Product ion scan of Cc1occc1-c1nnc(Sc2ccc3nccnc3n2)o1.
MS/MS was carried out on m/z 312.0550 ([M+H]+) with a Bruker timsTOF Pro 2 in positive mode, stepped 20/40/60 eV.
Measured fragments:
strong (>30%): 106.029 107.037 149.035 [C7H5N2O2+] 205.018
medium (5-30%): 79.042 121.040 [C6H5N2O+] 135.002 [C6H3N2S+] 162.013 [C7H4N3S+]
weak (<5%): 103.029 [C6H3N2+] 107.991 125.006 312.055 [C14H10N5O2S+]
CCS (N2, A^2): 167.2
